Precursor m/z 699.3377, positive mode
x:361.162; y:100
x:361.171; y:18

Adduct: [2M+Na]+
Neutral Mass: 338.1743
Formula: C19H22N4O2
Instrument: Bruker timsTOF Pro 2
Collision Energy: 20/40/60 eV combined
Ccs: 260.6
